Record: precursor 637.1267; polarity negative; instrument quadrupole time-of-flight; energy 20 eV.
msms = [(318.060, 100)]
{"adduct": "[2M-H]-", "formula": "C16H14FNO3S"}
